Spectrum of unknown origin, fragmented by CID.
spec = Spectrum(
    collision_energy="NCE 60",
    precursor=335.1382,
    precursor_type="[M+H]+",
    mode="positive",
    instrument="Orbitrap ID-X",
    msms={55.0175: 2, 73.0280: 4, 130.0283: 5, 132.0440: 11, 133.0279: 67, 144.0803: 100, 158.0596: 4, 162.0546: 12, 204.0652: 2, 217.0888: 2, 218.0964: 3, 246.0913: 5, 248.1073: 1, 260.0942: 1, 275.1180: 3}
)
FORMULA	C20H18N2O3
GROUPS	carboxylic acid, lactam, benzene ring, indole
SMILES	Cc1[nH]c2ccccc2c1C1c2ccccc2C(=O)N1CCC(=O)O
NAME	3-[1-(2-methyl-1H-indol-3-yl)-3-oxo-1,3-dihydro-2H-isoindol-2-yl]propanoic acid
